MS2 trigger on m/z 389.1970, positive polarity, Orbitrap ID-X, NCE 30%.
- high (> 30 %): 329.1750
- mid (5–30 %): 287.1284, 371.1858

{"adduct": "[M+H]+", "neutral_mass": "388.1886", "candidate_formulas": "C12H29FN6O5S (-1.8 ppm), C22H28O6 (+2.9 ppm), C16H29FN6S2 (+4.7 ppm); 43 CHNOPSFCl formulas within 5 ppm", "formula": "C22H28O6", "fragments": "371.1858 C22H27O5+, 329.1750 C20H25O4+, 287.1284 C17H19O4+", "class": "Organoheterocyclic compounds > Benzopyrans > 1-benzopyrans", "smiles": "CCCC(CC(=O)O)c1c(O)c2c(c3c1OC(C)(C)C=C3)OC(C)C(C)C2=O", "name": "Calolongic acid", "reported_from": "Calophyllum recedens, Calophyllum pinetorum, Calophyllum membranaceum, Calophyllum caledonicum, among others"}
